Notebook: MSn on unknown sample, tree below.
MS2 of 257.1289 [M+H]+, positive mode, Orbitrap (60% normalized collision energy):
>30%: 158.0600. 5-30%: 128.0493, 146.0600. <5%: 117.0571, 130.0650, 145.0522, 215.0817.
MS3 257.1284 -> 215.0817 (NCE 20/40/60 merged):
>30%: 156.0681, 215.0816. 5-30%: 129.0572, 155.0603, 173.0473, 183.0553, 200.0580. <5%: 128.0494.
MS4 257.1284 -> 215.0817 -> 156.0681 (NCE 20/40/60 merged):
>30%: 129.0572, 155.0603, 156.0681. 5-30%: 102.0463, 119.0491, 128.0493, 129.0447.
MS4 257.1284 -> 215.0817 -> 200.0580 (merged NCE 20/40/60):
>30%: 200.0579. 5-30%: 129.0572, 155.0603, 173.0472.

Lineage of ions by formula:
C15H17N2O2+ -(C3H6)-> C12H11N2O2+ -(C2H3O2)-> C10H8N2+
C15H17N2O2+ -(C3H6)-> C12H11N2O2+ -(CH3)-> C11H8N2O2+
formula: C15H16N2O2
smiles: C1C(C)CN1C(=O)COc1cccc2cccnc12
